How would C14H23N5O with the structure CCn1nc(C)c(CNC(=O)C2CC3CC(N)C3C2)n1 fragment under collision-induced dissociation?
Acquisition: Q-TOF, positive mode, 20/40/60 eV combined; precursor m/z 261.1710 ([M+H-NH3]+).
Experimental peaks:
261.1715;33 C14H21N4O+|216.1501;4|141.1137;5 C6H13N4+|124.0876;100 C6H10N3+|96.0562;15 C4H6N3+|93.0703;14 C7H9+|91.0544;11 C7H7+|77.0389;10 C6H5+
